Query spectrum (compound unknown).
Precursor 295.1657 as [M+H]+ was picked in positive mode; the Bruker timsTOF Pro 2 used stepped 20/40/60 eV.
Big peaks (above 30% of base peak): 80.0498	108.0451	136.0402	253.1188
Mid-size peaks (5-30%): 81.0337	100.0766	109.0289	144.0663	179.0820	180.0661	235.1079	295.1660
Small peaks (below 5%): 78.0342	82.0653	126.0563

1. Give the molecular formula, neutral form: C15H22N2O4
2. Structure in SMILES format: CC(C)OCC1CN(C(=O)c2ocnc2C2CC2)CCO1
